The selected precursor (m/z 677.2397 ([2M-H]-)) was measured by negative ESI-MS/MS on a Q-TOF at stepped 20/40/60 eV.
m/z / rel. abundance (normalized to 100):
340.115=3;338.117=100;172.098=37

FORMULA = C17H22ClNO4
FRAGMENTS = 338.117 C17H21ClNO4-, 172.098 C8H14NO3-
RDBE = 7
GROUPS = carboxylic acid; amide; benzene ring; aryl chloride
SMILES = Cc1cccc(CC(=O)NCC(C(=O)O)C2CCOCC2)c1Cl
